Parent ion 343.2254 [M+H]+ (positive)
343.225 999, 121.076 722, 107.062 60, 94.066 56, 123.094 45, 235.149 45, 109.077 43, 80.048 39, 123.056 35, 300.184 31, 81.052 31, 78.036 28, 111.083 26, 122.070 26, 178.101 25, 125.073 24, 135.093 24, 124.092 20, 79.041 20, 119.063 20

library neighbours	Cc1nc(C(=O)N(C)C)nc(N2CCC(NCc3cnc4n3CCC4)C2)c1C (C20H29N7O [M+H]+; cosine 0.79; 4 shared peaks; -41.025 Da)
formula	C18H26N6O
precursor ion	C18H27N6O+
fragments	123.094 C7H11N2+, 121.076 C7H9N2+, 109.077 C6H9N2+, 107.062 C6H7N2+, 94.066 C6H8N+
smiles	n1cc(C2CN(C)CC2NC(=O)CCN(C)c2ccncc2)n(C)c1
instrument	Bruker timsTOF Pro 2
collision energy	20/40/60 eV combined
ccs	178.0
